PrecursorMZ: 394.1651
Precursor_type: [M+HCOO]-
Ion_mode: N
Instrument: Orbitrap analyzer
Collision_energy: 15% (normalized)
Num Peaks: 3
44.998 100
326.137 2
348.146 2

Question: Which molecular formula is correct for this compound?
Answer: C17H24ClN5O
Question: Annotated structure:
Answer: Cn1cc(CNC2CC(Cn3cc(Cl)cn3)CC2O)c(C2CC2)n1
